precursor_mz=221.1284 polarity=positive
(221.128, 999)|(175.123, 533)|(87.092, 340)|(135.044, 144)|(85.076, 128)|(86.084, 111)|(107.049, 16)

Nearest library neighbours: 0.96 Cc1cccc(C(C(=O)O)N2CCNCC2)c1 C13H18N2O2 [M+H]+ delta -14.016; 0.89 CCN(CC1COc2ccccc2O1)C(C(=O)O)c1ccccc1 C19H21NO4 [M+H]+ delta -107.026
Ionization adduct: [M+H]+
Proposed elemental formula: C12H16N2O2
Fragmentation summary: 175.123 C11H15N2+, 135.044 C8H7O2+, 87.092 C4H11N2+, 86.084 C4H10N2+, 85.076 C4H9N2+
Structure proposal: O=C(O)C(c1ccccc1)N1CCNCC1
Instrument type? Orbitrap ID-X
Which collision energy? 20% (normalized)
